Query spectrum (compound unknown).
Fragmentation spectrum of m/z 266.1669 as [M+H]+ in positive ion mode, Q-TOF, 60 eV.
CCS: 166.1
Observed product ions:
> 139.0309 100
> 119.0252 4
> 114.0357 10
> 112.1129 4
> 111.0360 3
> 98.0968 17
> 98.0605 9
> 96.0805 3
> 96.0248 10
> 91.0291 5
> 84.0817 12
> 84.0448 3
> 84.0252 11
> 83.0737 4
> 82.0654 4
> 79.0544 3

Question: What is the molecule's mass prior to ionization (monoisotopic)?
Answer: 265.1590
Question: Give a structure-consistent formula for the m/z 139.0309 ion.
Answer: C6H4FN2O+
Question: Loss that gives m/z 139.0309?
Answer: C8H17N
Question: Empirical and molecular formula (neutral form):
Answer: C14H20FN3O
Question: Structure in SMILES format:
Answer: CCC1CCCN(C(=O)Nc2ccncc2F)CC1
